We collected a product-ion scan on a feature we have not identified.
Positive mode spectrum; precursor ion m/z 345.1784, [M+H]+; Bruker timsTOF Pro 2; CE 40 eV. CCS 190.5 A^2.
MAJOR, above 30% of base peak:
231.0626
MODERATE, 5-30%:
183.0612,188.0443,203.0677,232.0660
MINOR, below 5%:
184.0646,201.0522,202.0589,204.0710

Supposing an [M+H]+ ion, M works out to 345.1784 - 1.0073 = 344.1711 Da.
Against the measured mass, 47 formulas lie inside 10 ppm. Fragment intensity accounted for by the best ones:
C17H23F3N2O2 -0.1 ppm, 92%
C12H29N2O7P -0.3 ppm, 90%
C15H20N8O2 +0.6 ppm, 92%
C20H22F2N2O +3.2 ppm, 92%
C17H29ClN2OS +6.4 ppm, 92%
Same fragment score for C20H22F2N2O and C15H20N8O2; reported formula C20H22F2N2O (error +3.2 ppm, RDBE 10).
MS2 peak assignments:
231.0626 C14H9F2O+, loss of C6H14N2
203.0677 C13H9F2+, loss of C7H14N2O
188.0443 C12H6F2+, loss of C8H17N2O
Cleavage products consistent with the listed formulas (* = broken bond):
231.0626 *C(=O)c1ccc(-c2ccc(F)cc2C)c(F)c1
203.0677 *c1ccc(-c2ccc(F)cc2C)c(F)c1
188.0443 *c1ccc(-c2ccc(F)cc2*)c(F)c1
The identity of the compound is CNCC1CCN(C(=O)c2ccc(-c3ccc(F)cc3C)c(F)c2)C1, formula C20H22F2N2O.
